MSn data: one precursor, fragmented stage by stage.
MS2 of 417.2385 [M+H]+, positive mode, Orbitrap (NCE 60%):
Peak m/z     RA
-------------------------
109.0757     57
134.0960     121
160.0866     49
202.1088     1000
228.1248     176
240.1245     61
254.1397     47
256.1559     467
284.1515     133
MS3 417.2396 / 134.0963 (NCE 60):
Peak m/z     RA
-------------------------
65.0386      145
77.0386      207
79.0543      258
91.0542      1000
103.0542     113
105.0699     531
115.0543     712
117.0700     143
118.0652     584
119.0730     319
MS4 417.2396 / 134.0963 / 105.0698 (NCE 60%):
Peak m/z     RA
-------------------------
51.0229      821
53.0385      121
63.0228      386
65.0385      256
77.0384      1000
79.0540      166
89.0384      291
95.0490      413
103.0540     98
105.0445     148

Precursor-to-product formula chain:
C24H29N6O+, minus C15H17N5O gives C9H12N+, minus CH3N gives C8H9+
FORMULA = C24H28N6O
SMILES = Cc1cc(C)n(-c2ccnc(N3CCC(C(=O)N4CCc5ccccc5C4)CC3)n2)n1
NAME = 2-{1-[4-(3,5-DIMETHYL-1H-PYRAZOL-1-YL)PYRIMIDIN-2-YL]PIPERIDINE-4-CARBONYL}-1,2,3,4-TETRAHYDROISOQUINOLINE
